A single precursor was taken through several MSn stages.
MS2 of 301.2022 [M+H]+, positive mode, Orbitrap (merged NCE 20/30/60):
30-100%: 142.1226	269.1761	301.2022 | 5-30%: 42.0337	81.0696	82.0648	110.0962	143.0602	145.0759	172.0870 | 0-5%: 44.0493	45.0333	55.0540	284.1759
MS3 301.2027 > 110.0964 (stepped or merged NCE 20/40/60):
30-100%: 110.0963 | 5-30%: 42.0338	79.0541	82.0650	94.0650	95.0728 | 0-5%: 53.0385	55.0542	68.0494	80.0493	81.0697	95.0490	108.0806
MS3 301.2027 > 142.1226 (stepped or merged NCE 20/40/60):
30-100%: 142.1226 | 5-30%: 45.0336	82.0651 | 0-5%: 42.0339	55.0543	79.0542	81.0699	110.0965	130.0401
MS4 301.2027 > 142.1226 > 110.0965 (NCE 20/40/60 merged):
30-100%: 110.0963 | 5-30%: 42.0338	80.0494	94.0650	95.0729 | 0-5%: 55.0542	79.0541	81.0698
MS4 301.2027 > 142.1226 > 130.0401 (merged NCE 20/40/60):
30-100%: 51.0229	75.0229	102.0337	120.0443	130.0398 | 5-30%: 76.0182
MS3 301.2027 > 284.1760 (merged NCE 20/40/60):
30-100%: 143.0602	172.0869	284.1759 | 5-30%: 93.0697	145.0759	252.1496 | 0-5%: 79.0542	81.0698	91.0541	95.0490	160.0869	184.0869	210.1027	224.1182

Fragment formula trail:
C17H25N4O+ -(C10H13N3O)-> C7H12N+
C17H25N4O+ -(C9H9N3)-> C8H16NO+ -(CH4O)-> C7H12N+
C17H25N4O+ -(H3N)-> C17H22N3O+
Formula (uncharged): C17H24N4O. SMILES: COCC1(CNc2nc3ccccc3nc2C)CCNCC1.
